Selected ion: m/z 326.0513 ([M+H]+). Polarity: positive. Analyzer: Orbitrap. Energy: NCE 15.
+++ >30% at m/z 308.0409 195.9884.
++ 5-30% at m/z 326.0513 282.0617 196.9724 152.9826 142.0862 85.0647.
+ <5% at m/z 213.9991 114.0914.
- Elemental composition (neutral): C14H15NO4S2
- Determine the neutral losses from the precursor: H2O (water) to 308.0409, CO2 (carbon dioxide) to 282.0617
- Proposed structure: O=C(O)c1sc2ccsc2c1CNC(=O)C1CCCCO1
